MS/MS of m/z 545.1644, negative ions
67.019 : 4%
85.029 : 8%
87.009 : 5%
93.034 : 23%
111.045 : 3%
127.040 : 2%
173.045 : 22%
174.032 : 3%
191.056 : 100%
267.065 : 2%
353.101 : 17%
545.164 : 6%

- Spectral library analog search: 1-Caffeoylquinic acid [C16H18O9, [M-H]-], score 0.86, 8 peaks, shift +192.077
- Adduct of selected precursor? [M-H]-
- Top-ranked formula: C27H30O12
- What's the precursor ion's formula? C27H29O12-
- Chemical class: Phenylpropanoids and polyketides > 2-arylbenzofuran flavonoids
- What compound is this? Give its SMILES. COc1cc(C2Oc3c(OC)cc(C=CC(=O)OC4CC(O)(C(=O)O)CC(O)C4O)cc3C2CO)ccc1O
- Which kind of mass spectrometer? Orbitrap ID-X
- Which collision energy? merged NCE 20/30/60
